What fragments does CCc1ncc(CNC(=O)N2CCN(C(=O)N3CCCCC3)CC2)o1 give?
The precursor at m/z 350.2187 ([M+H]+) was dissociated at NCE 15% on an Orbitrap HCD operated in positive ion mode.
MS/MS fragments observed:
110.0601 7 C6H8NO+
112.0757 11 C6H10NO+
198.1602 100 C10H20N3O+
241.1661 7 C11H21N4O2+
350.2186 4 C17H28N5O3+
